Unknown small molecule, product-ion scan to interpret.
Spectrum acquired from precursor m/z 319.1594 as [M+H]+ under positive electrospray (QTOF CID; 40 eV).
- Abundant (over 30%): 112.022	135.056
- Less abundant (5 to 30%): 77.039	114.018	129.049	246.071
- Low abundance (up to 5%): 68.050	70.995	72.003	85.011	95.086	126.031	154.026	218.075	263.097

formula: C16H22N4OS
smiles: Cc1csc(CNC(=O)c2cc(C3CC3)nn2C(C)(C)C)n1
name: 1-tert-butyl-3-cyclopropyl-N-[(4-methyl-1,3-thiazol-2-yl)methyl]-1H-pyrazole-5-carboxamide
